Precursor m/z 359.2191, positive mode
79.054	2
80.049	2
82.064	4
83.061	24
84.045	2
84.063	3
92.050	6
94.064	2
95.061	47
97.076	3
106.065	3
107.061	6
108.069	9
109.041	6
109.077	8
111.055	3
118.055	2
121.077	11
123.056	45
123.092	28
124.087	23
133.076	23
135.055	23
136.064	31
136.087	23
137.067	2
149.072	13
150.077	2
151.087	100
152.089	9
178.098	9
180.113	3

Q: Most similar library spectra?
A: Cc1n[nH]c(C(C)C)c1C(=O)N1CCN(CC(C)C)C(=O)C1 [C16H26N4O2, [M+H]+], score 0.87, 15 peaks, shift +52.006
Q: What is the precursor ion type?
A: [M+H]+
Q: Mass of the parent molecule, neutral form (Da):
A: 358.2117
Q: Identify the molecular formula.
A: C18H26N6O2
Q: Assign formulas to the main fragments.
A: 151.087 C8H11N2O+; 123.092 C7H11N2+; 123.056 C6H7N2O+; 95.061 C5H7N2+; 83.061 C4H7N2+
Q: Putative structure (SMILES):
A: CNC(=O)C1CN(C(=O)c2c(C)n[nH]c2C(C)C)CC1c1cnn(C)c1
Q: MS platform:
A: Bruker timsTOF Pro 2
Q: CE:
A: 60 eV
Q: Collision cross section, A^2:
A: 189.7
